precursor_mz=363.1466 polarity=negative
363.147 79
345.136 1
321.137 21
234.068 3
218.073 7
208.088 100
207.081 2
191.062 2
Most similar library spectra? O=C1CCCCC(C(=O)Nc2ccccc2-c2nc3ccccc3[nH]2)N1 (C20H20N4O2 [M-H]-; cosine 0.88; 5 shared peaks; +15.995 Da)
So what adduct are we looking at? [M-H]-
Based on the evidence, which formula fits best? C20H20N4O3
Substructures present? amide, alcohol, benzene ring, pyrrolidine, imidazole
Structure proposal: c1ccc(NC(=O)C2CC(O)CN2C(C)=O)c(-c2nc3ccccc3[nH]2)c1
Instrument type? Bruker timsTOF Pro 2
Collision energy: stepped 20/40/60 eV
CCS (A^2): 188.0
